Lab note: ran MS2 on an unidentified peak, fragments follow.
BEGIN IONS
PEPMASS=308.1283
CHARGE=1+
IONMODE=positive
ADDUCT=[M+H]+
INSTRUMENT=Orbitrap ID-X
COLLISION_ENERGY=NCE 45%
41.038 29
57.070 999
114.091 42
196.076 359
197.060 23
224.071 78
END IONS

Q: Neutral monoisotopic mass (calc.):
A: 307.1208
Q: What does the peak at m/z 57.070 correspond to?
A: C4H9+
Q: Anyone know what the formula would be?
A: C19H17NO3
Q: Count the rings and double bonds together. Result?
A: 12
Q: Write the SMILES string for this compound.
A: C(C)(C)(C)C(=O)Nc1ccc2c(c1)C(=O)C(=O)c1ccccc1-2
